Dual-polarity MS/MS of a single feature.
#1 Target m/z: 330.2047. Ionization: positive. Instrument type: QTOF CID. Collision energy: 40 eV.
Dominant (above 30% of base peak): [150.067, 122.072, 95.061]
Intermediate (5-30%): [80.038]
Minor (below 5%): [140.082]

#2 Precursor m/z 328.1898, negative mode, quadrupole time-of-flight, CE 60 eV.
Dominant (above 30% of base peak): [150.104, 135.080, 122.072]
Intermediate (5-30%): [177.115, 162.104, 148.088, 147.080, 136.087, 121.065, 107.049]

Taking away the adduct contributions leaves 329.1974 from 330.2047 as [M+H]+; 329.1971 from 328.1898 as [M-H]-.
So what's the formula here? C16H23N7O. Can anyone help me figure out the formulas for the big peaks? from the [M+H]+ precursor, 150.067 C7H8N3O+; 122.072 C6H8N3+; 95.061 C5H7N2+; 80.038 C4H4N2+. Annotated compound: 5-[4-(5-ethyl-1H-1,2,4-triazol-3-yl)piperidine-1-carbonyl]-N,N-dimethylpyrazin-2-amine. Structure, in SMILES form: CCc1nc(C2CCN(C(=O)c3cnc(N(C)C)cn3)CC2)n[nH]1.
